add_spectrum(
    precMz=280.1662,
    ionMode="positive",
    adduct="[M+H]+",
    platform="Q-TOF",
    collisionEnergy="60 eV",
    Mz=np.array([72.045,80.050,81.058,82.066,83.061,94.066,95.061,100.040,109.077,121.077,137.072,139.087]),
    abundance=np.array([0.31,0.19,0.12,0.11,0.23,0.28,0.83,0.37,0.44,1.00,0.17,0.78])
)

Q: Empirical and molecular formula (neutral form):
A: C14H21N3O3
Q: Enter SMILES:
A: Cc1cnn(CC2CN(C3CC(C)OC3=O)CCO2)c1
